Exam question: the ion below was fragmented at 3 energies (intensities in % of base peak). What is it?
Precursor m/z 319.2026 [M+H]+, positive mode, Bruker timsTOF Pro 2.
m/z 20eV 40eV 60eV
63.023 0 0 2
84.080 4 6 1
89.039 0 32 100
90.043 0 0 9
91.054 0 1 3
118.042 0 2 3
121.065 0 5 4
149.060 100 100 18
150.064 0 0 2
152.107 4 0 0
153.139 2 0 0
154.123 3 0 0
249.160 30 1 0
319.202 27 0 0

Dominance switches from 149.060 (C9H9O2+) to 89.039 (C7H5+) across the collision energy range.
FORMULA: C18H26N2O3
SMILES: COCc1ccc(C(=O)NC2CCN(C(=O)C(C)C)CC2)cc1
